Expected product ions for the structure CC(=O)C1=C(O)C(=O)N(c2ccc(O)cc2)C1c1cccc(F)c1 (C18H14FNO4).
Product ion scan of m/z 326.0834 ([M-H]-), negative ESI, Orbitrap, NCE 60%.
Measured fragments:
[115.055,49]
[121.045,65]
[134.024,96]
[135.061,100]
[148.032,52]
[149.040,24]
[163.056,24]
[217.030,27]
